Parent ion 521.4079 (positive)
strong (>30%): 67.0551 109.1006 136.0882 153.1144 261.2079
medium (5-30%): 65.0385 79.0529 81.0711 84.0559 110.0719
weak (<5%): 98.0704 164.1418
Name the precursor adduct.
[2M+H]+
Give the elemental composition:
C15H24N4
Interpreted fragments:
261.2079 C15H25N4+; 153.1144 C7H13N4+; 136.0882 C7H10N3+; 110.0719 C5H8N3+; 109.1006 C8H13+; 81.0711 C6H9+; 67.0551 C5H7+; 65.0385 C5H5+
Canonical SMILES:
Cc1nnc2n1CC(NC(C)C1CC1C1CC1)CC2
Instrument:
Bruker timsTOF Pro 2
CE:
60 eV
Collision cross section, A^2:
249.9
